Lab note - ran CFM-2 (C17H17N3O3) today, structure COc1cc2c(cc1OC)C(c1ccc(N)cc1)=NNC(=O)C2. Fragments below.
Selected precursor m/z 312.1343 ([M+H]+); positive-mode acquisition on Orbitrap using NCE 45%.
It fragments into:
- +++ (above 30% of base peak): 176.0711 [C10H10NO2+]	191.0820 [C10H11N2O2+]	253.0981 [C15H13N2O2+]	268.1094 [C15H14N3O2+]	312.1357 [C17H18N3O3+]
- ++ (5-30%): 108.0682	109.0760	119.0604 [C7H7N2+]	225.1031 [C14H13N2O+]	252.0902 [C15H12N2O2+]	267.1131 [C16H15N2O2+]	296.1046 [C16H14N3O3+]
